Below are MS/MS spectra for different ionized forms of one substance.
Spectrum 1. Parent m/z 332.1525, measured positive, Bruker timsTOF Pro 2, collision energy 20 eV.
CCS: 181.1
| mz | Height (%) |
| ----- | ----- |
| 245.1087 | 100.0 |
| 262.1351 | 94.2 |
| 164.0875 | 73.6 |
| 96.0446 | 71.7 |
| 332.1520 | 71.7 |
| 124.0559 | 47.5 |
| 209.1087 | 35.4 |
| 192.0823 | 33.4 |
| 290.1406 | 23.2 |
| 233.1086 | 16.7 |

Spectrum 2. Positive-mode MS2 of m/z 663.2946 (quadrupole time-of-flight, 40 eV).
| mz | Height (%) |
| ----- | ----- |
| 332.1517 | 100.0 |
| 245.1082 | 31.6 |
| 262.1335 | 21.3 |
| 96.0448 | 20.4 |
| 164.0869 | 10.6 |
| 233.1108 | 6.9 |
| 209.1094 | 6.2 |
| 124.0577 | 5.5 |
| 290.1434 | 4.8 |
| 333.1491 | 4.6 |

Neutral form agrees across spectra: 331.1452 from 332.1525 as [M+H]+; 331.1437 from 663.2946 as [2M+H]+.
Proposed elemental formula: C16H18FN5O2. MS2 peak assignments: from the [2M+H]+ precursor, 332.1517 C16H19FN5O2+; 164.0869 C10H11FN+; 96.0448 C5H6NO+. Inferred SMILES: CC(=O)NCc1cn(C2CCCN(c3cccc(F)c3)C2=O)nn1.
